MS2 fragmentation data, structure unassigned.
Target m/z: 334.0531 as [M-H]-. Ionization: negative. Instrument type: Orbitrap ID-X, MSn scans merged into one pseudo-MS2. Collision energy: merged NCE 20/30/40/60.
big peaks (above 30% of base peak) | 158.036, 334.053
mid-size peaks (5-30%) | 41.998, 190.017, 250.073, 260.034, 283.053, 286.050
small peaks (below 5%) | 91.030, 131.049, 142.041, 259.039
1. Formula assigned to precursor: C14H13ClN5OS-
2. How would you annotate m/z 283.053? C13H9N5OS-
3. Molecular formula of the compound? C14H14ClN5OS
4. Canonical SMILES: CSCCNc1cnn(-c2nc3ccccc3[nH]2)c(=O)c1Cl
